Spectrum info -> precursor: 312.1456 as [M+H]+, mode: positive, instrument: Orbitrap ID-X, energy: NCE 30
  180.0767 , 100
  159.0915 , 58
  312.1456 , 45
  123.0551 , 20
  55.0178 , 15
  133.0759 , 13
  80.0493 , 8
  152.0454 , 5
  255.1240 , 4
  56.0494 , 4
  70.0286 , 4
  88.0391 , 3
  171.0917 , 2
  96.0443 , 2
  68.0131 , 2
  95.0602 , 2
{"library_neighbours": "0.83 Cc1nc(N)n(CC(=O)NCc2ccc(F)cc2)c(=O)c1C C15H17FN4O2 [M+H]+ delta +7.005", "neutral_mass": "311.1382", "formula": "C16H17N5O2", "precursor_ion": "C16H18N5O2+", "smiles": "Cc1nc2ccccc2n1C1CN(c2cc(=O)n(C)c(=O)[nH]2)C1"}
